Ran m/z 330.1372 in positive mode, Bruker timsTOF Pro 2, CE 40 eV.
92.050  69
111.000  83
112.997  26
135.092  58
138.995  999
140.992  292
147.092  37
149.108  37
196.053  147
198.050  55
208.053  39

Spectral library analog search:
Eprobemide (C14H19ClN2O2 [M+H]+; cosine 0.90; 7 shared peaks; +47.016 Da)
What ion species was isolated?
[M+H]+
Give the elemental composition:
C18H20ClN3O
Which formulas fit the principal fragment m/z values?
196.053 C10H11ClNO+, 138.995 C7H4ClO+, 135.092 C8H11N2+, 111.000 C6H4Cl+, 92.050 C6H6N+
Can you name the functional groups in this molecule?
amide, tertiary amine, benzene ring, pyridine, aryl chloride
Structure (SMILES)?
O=C(c1ccc(Cl)cc1)N1CCCN(Cc2ccccn2)CC1
